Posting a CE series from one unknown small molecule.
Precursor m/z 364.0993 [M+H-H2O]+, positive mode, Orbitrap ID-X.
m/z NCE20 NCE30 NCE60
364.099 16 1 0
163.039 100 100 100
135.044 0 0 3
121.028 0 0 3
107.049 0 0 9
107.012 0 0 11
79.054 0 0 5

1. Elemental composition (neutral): C21H19NO4S
2. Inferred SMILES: c1(-c2cccs2)ccc(C(O)CNC(=O)c2cccc3c2OCCO3)cc1
